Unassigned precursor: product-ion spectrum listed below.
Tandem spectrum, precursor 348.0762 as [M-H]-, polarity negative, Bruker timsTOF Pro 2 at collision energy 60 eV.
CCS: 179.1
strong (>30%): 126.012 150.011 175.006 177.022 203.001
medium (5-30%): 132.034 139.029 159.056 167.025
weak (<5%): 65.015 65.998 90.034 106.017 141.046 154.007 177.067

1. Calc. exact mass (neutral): 349.0829
2. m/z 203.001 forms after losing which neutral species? C6H11NO3
3. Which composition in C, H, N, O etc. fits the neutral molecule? C16H16ClN3O4
4. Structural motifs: carboxylic acid, amide, benzene ring, morpholine, pyrazole, aryl chloride
5. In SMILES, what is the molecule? O=C(O)CC1CN(C(=O)c2cnn(-c3ccc(Cl)cc3)c2)CCO1
